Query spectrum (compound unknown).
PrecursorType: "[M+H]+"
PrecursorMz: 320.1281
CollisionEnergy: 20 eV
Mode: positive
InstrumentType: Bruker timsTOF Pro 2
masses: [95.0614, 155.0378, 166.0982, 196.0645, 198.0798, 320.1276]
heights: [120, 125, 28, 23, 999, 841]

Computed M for [M+H]+: 320.1281 - 1.0073 = 319.1208
49 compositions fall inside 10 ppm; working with C15H18ClN5O (+2.6 ppm; RDBE 9).
Breaking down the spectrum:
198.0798 C9H13ClN3+, loss of C6H6N2O
155.0378 C7H8ClN2+, loss of C8H11N3O
95.0614 C5H7N2+, loss of C10H12ClN3O
Observed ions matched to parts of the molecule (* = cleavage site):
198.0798 *N1CCN(c2ccc(Cl)cn2)CC1
95.0614 *Cc1cnn(C)c1
The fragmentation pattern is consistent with Cn1cc(CC(=O)N2CCN(c3ccc(Cl)cn3)CC2)cn1, formula C15H18ClN5O.
